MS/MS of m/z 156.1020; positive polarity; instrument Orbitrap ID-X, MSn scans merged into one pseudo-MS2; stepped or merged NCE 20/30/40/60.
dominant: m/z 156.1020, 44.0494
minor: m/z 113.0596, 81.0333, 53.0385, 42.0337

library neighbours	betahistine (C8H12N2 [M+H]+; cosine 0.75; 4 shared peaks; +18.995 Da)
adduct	[M+H]+
neutral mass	155.0946
formula	C8H13NO2
precursor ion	C8H14NO2+
fragments	44.0494 C2H6N+
class	Alkaloids and derivatives
smiles	COC(=O)C1=CCCN(C)C1
name	arecoline
